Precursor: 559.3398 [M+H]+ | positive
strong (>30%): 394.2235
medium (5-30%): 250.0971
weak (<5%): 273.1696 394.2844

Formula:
C32H42N6O3
What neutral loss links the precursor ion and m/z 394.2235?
C10H15NO
Please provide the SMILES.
Cc1ccc(CCCO)c(NCc2ccc3nc(NCCCN4CCOCC4)n(Cc4nc(C)ccc4O)c3c2)c1
Instrument:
Orbitrap ID-X
CE:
NCE 20%
